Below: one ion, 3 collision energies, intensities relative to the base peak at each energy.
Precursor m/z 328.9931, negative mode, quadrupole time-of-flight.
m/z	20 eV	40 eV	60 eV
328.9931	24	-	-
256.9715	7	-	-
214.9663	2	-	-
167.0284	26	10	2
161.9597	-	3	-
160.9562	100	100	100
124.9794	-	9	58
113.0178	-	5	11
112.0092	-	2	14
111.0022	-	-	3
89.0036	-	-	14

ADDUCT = [M-H]-
FORMULA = C13H12Cl2N2O2S
SMILES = Cc1ncsc1NC(=O)C(C)Oc1ccc(Cl)cc1Cl
